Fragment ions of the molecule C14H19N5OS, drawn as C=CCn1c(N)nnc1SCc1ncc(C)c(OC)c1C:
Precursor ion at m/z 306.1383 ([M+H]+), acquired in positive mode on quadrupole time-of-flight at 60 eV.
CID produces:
77.039 ... 603; 79.054 ... 50; 91.054 ... 300 C7H7+; 93.070 ... 229; 106.066 ... 58 C7H8N+
108.081 ... 97 C7H10N+; 118.065 ... 73 C8H8N+; 120.081 ... 213 C8H10N+; 136.076 ... 171 C8H10NO+; 138.091 ... 57 C8H12NO+
148.076 ... 78 C9H10NO+; 150.092 ... 110 C9H12NO+; 166.033 ... 1000 C8H8NOS+; 168.029 ... 49; 180.048 ... 60 C9H10NOS+
182.064 ... 211 C9H12NOS+
CCS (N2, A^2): 170.1
